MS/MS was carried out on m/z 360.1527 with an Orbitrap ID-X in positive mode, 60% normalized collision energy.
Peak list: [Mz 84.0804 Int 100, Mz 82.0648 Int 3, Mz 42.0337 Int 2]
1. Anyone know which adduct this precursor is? [M+H]+
2. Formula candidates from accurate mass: C16H20F3N3O3 (-0.7 ppm), C13H27ClFN3O3S (+2.4 ppm), C9H17F4N9O2 (+3.6 ppm); 38 CHNOPSFCl formulas within 5 ppm
3. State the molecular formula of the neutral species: C16H20F3N3O3
4. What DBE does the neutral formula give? 7
5. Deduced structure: CN1CCCC1C(=O)N1CCN(C(=O)c2ccoc2C(F)(F)F)CC1
